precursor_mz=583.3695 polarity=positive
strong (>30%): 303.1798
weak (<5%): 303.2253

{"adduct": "[2M+Na]+", "neutral_mass": "280.1899", "formula": "C14H24N4O2", "instrument": "Bruker timsTOF Pro 2", "collision_energy": "60 eV", "ccs": "235.7"}
